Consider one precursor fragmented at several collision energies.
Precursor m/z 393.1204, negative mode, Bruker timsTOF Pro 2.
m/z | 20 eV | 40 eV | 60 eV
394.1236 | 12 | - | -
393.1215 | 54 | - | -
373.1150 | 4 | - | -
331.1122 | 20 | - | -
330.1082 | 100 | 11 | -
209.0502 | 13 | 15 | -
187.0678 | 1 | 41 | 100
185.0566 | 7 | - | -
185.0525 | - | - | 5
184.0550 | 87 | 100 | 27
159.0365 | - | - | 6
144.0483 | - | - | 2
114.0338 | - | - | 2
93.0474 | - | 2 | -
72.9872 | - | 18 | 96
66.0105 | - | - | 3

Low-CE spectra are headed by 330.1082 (C17H17FN3OS-); high-CE spectra are headed by 187.0678 (C11H8FN2-).
ADDUCT: [M-H]-
FRAGMENTS: 330.1082 C17H17FN3OS-; 209.0502 C8H9N4OS-; 187.0678 C11H8FN2-; 184.0550 C7H10N3OS-
FORMULA: C18H20F2N4O2S
SMILES: O=C(Nc1nnc(C2CCOCC2)s1)NC1(c2ccc(F)cc2F)CCC1
NAME: 3-[1-(2,4-difluorophenyl)cyclobutyl]-1-[5-(oxan-4-yl)-1,3,4-thiadiazol-2-yl]urea
